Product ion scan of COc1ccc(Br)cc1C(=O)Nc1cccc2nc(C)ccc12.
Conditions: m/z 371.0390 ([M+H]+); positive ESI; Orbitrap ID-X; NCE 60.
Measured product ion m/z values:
strong (>30%): 158.0838 [C10H10N2+] 185.0709 [C11H9N2O+] 212.9546 [C8H6BrO2+]
medium (5-30%): 131.0730 160.0757
weak (<5%): 78.0463 [C6H6+] 169.9363 [C6H3BrO+] 172.9598 [C6H6BrO+] 182.9553 355.0073 [C17H12BrN2O2+]
